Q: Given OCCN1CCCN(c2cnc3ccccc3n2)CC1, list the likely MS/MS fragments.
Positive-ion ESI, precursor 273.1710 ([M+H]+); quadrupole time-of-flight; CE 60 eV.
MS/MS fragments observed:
peak_mz	Abund
75.023	6
102.034	65
104.050	7
118.053	6
129.045	100
131.061	28
158.072	25
CCS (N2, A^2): 161.0
